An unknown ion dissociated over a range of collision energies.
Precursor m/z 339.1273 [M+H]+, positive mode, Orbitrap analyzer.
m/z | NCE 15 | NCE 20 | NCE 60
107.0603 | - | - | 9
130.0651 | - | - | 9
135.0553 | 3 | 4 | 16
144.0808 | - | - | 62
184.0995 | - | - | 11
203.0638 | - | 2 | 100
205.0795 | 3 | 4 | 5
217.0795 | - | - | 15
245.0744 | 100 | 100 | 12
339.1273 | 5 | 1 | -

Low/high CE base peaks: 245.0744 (C13H13N2OS+) / 203.0638 (C11H11N2S+).
1. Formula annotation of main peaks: 245.0744 C13H13N2OS+; 217.0795 C12H13N2S+; 203.0638 C11H11N2S+; 135.0553 C7H7N2O+
2. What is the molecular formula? C18H18N4OS
3. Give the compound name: 2-[(4,5-dimethyl-1-phenyl-1H-imidazol-2-yl)sulfanyl]-N-(2-pyridinyl)acetamide
4. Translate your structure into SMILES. c1cccc(-n2c(SCC(=O)Nc3ccccn3)nc(C)c2C)c1
